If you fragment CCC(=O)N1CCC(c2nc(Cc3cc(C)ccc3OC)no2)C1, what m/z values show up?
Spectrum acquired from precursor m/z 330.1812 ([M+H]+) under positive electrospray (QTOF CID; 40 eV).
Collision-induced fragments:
70.0654, int 4 C4H8N+;
77.0388, int 8 C6H5+;
79.0545, int 11 C6H7+;
91.0548, int 2 C7H7+;
98.0602, int 14 C5H8NO+;
103.0544, int 7 C8H7+;
105.0701, int 100 C8H9+;
107.0857, int 10 C8H11+;
126.0919, int 2 C7H12NO+;
135.0807, int 56 C9H11O+;
137.0840, int 3;
146.0843, int 7 C9H10N2+;
150.0914, int 2;
161.0837, int 4;
162.0798, int 14 C9H10N2O+;
177.1027, int 26 C10H13N2O+;
189.1030, int 2 C11H13N2O+;
245.1281, int 5 C14H17N2O2+
Collision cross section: 171.6
